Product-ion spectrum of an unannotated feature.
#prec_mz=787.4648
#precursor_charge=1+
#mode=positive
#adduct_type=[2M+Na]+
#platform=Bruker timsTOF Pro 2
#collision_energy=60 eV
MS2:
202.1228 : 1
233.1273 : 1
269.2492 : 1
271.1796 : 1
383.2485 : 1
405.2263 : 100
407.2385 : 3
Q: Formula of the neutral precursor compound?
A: C22H30N4O2
Q: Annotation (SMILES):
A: O=C(NC1CC(Cn2cccn2)CC1O)C1CCN(Cc2ccccc2)CC1
